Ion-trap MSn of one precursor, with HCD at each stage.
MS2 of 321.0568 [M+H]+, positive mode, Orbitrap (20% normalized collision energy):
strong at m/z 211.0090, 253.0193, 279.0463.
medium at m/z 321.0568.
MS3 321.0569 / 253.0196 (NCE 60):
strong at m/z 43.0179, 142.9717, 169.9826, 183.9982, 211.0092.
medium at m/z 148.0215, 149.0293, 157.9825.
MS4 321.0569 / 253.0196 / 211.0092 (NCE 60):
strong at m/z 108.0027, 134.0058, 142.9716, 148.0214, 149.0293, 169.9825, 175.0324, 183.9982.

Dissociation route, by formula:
C14H14ClN4OS+, minus C3H4N2 gives C11H10ClN2OS+, minus C2H2O gives C9H8ClN2S+
{"formula": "C14H13ClN4OS", "smiles": "CC(=O)N(CCn1cccn1)c1nc2c(Cl)cccc2s1"}
